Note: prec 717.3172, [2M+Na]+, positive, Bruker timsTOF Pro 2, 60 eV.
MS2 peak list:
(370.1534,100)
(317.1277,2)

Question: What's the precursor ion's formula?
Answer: C42H42N6NaO4+
Question: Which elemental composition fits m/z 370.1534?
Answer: C21H21N3NaO2+
Question: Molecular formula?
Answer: C21H21N3O2
Question: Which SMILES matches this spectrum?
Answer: N#CCCN(C(=O)CCC(=O)N1CCc2ccccc21)c1ccccc1
